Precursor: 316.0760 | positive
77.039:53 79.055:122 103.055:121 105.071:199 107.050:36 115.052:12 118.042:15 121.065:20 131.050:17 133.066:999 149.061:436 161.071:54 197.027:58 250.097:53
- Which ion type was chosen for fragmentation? [M+H]+
- Candidate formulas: C15H13N3O3S (+3.1 ppm), C7H9F4N7O3 (-5.0 ppm), C10H14ClN7OS (+5.8 ppm), C15H16ClF2NS (+8.6 ppm), C12H9N7O4 (-9.1 ppm); 62 CHNOPSFCl formulas within 10 ppm
- Empirical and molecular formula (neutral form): C15H13N3O3S
- Annotate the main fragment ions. 133.066 C9H9O+; 105.071 C8H9+; 79.055 C6H7+
- Putative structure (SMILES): c1(S(=O)(=O)Nc2ccc(C#N)cn2)ccc2c(c1)CC(C)O2
- MS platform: Bruker timsTOF Pro 2
- Energy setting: 40 eV
- Collision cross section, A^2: 178.4
